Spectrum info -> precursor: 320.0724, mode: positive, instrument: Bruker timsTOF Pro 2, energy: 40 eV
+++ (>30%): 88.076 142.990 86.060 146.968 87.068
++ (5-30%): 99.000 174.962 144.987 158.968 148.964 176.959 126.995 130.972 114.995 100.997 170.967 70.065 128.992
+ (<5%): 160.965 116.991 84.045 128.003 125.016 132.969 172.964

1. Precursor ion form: [M+H]+
2. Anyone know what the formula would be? C13H18ClNO4S
3. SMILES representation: CCCOc1ccc(Cl)cc1S(=O)(=O)N1CCOCC1
